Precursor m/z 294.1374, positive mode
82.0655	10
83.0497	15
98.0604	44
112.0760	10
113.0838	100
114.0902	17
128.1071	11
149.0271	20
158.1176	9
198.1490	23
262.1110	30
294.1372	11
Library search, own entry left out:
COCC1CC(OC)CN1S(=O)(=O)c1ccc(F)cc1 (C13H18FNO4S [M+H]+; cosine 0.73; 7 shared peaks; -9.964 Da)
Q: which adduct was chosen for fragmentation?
[M+H]+
Identify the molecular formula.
C12H23NO5S
Name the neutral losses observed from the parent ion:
CH4O (methanol) to 262.1110
Which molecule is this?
(2S,4S)-4-methoxy-2-(methoxymethyl)-1-[(oxolan-3-yl)methanesulfonyl]pyrrolidine
Structure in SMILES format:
C(C1CCOC1)S(=O)(=O)N1CC(OC)CC1COC
Instrument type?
Bruker timsTOF Pro 2
Energy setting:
20/40/60 eV combined
Collision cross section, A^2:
157.0
